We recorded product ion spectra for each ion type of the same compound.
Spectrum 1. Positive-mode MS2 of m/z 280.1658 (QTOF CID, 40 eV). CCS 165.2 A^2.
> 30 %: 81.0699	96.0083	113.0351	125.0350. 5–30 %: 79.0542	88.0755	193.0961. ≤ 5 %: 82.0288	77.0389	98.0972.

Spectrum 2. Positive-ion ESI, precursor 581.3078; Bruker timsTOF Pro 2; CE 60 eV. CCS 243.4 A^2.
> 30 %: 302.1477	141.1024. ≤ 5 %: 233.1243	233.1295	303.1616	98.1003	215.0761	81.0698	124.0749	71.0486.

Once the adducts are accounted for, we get 279.1585 from 280.1658 as [M+H]+; 279.1593 from 581.3078 as [2M+Na]+.
- Formula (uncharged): C14H21N3O3
- Determine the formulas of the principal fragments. from the [M+H]+ precursor, 125.0350 C5H5N2O2+, 113.0351 C4H5N2O2+, 96.0083 C4H2NO2+, 81.0699 C6H9+, 79.0542 C6H7+
- Exam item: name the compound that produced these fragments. N-[(1-butanamidocyclopentyl)methyl]-1,2-oxazole-3-carboxamide
- Elucidated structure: CCCC(=O)NC1(CNC(=O)c2ccon2)CCCC1
